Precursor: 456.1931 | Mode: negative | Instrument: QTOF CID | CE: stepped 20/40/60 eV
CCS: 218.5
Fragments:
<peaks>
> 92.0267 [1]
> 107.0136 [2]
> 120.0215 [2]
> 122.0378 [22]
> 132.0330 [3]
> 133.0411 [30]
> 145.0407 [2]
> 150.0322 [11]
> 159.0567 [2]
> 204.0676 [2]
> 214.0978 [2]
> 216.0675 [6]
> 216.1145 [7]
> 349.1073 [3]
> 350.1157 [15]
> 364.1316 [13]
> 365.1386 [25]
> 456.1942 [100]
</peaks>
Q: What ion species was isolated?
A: [M-H]-
Q: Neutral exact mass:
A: 457.2002
Q: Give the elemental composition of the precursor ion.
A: C27H26N3O4-
Q: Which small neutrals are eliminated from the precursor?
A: C7H8 (toluene) to 364.1316
Q: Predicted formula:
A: C27H27N3O4
Q: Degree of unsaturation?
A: 16
Q: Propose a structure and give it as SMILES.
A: c1(COc2ccc(C(=O)N3CCC(n4c(=O)[nH]c5ccccc54)CC3)cc2OC)ccccc1
